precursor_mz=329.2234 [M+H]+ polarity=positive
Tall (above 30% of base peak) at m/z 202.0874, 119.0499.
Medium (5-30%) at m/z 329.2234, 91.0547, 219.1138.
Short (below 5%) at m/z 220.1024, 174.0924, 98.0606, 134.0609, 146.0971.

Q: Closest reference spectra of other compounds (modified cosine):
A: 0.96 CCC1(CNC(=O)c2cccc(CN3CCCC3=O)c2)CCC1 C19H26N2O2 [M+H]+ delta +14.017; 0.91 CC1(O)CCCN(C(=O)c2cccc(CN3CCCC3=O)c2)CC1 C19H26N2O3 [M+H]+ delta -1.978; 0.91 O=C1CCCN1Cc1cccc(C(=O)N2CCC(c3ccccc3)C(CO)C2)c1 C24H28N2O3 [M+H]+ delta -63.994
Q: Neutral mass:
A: 328.2151
Q: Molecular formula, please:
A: C20H28N2O2
Q: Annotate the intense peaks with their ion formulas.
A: 202.0874 C12H12NO2+; 119.0499 C8H7O+; 91.0547 C7H7+
Q: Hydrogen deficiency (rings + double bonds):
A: 8
Q: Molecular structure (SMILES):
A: CCCC1(CNC(=O)c2cccc(CN3CCCC3=O)c2)CCC1
Q: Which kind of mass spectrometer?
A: Bruker timsTOF Pro 2
Q: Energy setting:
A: stepped 20/40/60 eV
Q: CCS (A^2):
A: 184.3
